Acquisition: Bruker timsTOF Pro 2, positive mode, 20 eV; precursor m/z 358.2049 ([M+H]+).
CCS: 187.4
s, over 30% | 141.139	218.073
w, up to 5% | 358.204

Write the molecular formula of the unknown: C19H24FN5O. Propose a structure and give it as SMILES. Cc1cc(NC(=O)N2CCN(CC3CC3)CC2)nn1-c1cccc(F)c1.
